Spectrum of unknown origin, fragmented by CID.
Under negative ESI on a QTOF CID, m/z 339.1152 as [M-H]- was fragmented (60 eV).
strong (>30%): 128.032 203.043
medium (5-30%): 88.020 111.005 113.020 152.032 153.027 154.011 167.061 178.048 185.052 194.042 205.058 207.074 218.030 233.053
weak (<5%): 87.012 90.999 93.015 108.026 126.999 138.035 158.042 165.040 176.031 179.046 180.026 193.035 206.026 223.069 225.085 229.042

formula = C16H18F2N2O4
smiles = CCOC(=O)c1cc(F)c(F)cc1NC(=O)C1CCN(C(C)=O)C1
